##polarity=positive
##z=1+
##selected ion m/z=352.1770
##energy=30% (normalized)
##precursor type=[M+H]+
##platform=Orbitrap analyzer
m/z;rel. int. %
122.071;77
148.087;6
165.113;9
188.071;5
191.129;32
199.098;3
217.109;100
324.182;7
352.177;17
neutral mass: 351.1695
formula: C19H21N5O2
fragments: 324.182 C18H22N5O+, 217.109 C11H13N4O+, 191.129 C10H15N4+, 165.113 C8H13N4+, 122.071 C6H8N3+
rdbe: 12
groups: imide, tertiary amine, benzene ring, piperazine, pyrimidine
smiles: c1ccnc(N2CCN(C3CC(=O)N(c4cccc(C)c4)C3=O)CC2)n1
